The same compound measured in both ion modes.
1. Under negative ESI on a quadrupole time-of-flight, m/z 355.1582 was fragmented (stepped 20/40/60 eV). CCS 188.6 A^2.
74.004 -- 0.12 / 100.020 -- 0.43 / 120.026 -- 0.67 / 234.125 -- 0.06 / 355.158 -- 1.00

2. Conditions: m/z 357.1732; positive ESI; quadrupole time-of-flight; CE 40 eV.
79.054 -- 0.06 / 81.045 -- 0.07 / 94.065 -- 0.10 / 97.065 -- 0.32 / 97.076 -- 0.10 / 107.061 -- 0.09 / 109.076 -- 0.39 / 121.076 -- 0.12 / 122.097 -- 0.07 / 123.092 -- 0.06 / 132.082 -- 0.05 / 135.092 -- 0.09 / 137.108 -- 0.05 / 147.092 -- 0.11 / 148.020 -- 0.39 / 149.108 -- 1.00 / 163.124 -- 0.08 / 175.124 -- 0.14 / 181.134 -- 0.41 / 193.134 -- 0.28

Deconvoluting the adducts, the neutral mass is 356.1655 from 355.1582 as [M-H]-, 356.1659 from 357.1732 as [M+H]+.
formula: C19H21FN4O2
fragments: from the [M+H]+ precursor, 181.134 C10H17N2O+; 149.108 C9H13N2+; 148.020 C8H3FNO+; 109.076 C6H9N2+; 97.065 C6H9O+
smiles: CCn1cc(C2OCCCC2CNC(=O)c2ccc(F)c(C#N)c2)cn1
name: 3-cyano-N-{[(2R,3S)-2-(1-ethyl-1H-pyrazol-4-yl)oxan-3-yl]methyl}-4-fluorobenzamide
